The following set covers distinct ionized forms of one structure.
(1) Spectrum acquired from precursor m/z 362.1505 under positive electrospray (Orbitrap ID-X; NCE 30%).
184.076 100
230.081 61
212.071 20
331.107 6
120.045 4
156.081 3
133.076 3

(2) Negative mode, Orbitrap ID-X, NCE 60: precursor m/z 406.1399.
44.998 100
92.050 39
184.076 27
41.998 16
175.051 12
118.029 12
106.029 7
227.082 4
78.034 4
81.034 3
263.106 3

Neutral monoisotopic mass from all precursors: 361.1432 from 362.1505 as [M+H]+, 361.1417 from 406.1399 as [M+HCOO]-.
formula: C21H19N3O3
fragments: from the [M+H]+ precursor, 331.107 C20H15N2O3+, 212.071 C13H10NO2+, 184.076 C12H10NO+, 120.045 C7H6NO+
smiles: c1ccccc1-c1nc(C(=O)Nc2cccc(C(=O)NC)c2)c(C2CC2)o1
